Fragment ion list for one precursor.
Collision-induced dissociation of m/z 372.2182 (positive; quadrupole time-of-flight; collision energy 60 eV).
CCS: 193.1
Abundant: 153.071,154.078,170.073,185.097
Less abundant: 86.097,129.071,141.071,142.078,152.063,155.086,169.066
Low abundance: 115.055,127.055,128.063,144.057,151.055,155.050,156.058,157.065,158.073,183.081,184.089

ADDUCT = [M+H]+
NEUTRAL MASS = 371.2097
PRECURSOR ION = C22H30NO4+
FRAGMENTS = 185.097 C13H13O+; 170.073 C12H10O+; 153.071 C12H9+
FORMULA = C22H29NO4
RDBE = 9
GROUPS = ester, amide, methoxy, benzene ring
SMILES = CCOC(=O)C(NC(=O)C(C)c1ccc2cc(OC)ccc2c1)C(C)(C)C
NAME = ethyl (2S)-2-[(2S)-2-(6-methoxynaphthalen-2-yl)propanamido]-3,3-dimethylbutanoate
